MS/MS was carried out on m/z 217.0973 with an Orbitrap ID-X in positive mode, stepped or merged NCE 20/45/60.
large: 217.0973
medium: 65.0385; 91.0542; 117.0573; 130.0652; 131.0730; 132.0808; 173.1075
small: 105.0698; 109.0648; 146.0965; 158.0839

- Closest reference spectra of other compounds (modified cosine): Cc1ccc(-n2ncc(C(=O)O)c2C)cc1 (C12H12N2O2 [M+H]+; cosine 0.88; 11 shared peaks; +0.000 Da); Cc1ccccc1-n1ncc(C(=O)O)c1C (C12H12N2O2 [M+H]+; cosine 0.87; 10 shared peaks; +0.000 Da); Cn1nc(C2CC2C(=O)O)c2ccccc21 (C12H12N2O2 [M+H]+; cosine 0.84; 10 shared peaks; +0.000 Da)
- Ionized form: [M+H]+
- Best-fit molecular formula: C12H12N2O2
- Peak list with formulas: 173.1075 C11H13N2+; 158.0839 C10H10N2+; 91.0542 C7H7+
- What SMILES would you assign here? Cc1cccc(-n2ncc(C(=O)O)c2C)c1
